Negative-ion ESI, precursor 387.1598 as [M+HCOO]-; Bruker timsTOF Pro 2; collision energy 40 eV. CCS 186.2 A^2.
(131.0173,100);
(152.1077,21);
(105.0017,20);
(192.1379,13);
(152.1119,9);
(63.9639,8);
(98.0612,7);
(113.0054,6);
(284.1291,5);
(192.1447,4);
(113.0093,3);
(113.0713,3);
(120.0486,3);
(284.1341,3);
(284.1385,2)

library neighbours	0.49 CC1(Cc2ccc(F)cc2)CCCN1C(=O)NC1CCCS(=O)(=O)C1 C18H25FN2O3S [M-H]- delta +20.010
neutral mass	342.1613
candidate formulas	C16H26N2O4S (+0.8 ppm), C15H24FN4O2P (-1.4 ppm), C17H19FN6O (+3.4 ppm), C11H24F2N6O2S (-9.8 ppm); 54 CHNOPSFCl formulas within 10 ppm
formula	C16H26N2O4S
fragments	192.1379 C12H18NO-; 152.1077 C9H14NO-; 131.0173 C5H7O2S-; 105.0017 C3H5O2S-; 63.9639 O2S-
name	2-[4-(2-{bicyclo[2.2.1]heptan-2-yl}acetyl)-1,1-dioxo-1lambda6-thiomorpholin-3-yl]-N-methylacetamide
smiles	CNC(=O)CC1CS(=O)(=O)CCN1C(=O)CC1CC2CCC1C2
